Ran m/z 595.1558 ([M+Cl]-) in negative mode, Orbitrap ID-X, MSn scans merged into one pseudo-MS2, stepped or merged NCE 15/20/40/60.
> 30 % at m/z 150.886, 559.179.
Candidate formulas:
C27H39Cl2O6P (+0.5 ppm), C18H33Cl2F2N10O2P (-1.2 ppm), C30H26F2N4O5 (-1.3 ppm), C23H23F3N10O4 (+1.5 ppm), C21H33F4N4O5PS (+3.3 ppm); 314 CHNOPSFCl formulas within 5 ppm
Which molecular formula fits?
C30H26F2N4O5
Product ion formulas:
559.179 C30H25F2N4O5-
Q: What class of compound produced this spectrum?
Anilides
Structure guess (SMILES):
CCOc1cn(-c2ccc(F)cc2C)nc1C(=O)Nc1ccc(Oc2ccnc3cc(OC)c(OC)cc23)c(F)c1
